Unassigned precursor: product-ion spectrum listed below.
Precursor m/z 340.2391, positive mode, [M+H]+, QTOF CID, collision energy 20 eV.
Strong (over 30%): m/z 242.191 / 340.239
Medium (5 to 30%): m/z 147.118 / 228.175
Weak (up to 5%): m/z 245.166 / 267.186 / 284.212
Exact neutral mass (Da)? 339.2311
Dominant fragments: 242.191 C17H24N+; 228.175 C16H22N+; 147.118 C11H15+
Suggest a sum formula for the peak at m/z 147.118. C11H15+
Precursor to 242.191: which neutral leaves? C4H6N2O
Formula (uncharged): C21H29N3O
Please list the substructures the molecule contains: tertiary amine; benzene ring; pyrrolidine
Translate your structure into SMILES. CCc1nnc(C23CCC2CCN3Cc2cccc(C(C)(C)C)c2)o1
Can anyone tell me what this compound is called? rac-(1R,5R)-2-[(3-tert-butylphenyl)methyl]-1-(5-ethyl-1,3,4-oxadiazol-2-yl)-2-azabicyclo[3.2.0]heptane
